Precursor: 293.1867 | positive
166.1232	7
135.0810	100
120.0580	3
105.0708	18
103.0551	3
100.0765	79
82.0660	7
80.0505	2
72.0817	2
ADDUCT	[M+H]+
CANDIDATE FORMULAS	C13H25FN2O4 (-1.4 ppm), C16H24N2O3 (+2.5 ppm), C14H29O4P (-3.2 ppm), C10H25N6O2P (+6.0 ppm); 14 CHNOPSFCl formulas within 10 ppm
FORMULA	C16H24N2O3
SMILES	COc1ccccc1CCN(C)C(=O)C1NCCOC1C
NAME	(2R,3S)-N-[2-(2-methoxyphenyl)ethyl]-N,2-dimethylmorpholine-3-carboxamide
INSTRUMENT	Bruker timsTOF Pro 2
COLLISION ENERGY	40 eV
CCS	160.9
